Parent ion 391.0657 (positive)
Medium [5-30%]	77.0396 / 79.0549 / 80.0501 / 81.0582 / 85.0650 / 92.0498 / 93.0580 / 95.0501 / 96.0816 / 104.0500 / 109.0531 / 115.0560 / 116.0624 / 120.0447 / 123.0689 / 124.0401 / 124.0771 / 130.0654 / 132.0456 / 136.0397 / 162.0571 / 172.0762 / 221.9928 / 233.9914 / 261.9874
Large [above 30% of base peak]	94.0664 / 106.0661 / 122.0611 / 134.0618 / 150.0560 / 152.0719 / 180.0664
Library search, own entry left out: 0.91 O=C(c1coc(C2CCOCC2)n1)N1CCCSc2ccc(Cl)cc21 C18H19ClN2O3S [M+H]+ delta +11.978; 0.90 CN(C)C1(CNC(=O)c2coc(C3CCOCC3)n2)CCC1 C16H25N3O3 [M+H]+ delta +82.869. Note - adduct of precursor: [M+H]+. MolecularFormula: C18H19BrN2O3. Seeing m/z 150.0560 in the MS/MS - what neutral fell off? C10H12BrNO. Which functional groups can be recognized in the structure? amide, benzene ring, aryl bromide. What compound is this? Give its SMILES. c1(NC(=O)c2coc(C3CCOCC3)n2)cc2c(cc1Br)CCC2. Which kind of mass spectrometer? Bruker timsTOF Pro 2. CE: 60 eV. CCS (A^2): 187.6.
